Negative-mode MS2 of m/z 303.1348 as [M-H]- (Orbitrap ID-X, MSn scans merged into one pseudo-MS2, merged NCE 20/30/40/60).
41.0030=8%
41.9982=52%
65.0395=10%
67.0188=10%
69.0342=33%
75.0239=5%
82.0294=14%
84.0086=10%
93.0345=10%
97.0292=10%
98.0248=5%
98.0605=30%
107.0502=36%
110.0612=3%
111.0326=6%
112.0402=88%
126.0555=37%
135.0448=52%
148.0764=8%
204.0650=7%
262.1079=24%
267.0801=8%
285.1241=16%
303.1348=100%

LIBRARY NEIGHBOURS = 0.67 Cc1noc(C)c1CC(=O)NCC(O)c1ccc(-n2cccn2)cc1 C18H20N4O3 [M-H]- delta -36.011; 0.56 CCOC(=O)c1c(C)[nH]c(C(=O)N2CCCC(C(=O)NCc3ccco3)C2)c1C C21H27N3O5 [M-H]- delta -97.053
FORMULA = C16H20N2O4
FRAGMENTS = 262.1079 C14H16NO4-, 135.0448 C8H7O2-, 126.0555 C6H8NO2-, 112.0402 C5H6NO2-, 107.0502 C7H7O-, 98.0605 C5H8NO-, 69.0342 C4H5O-, 41.9982 CNO-
SMILES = Cc1noc(C)c1CC(=O)NCC1(O)CCCc2occc21
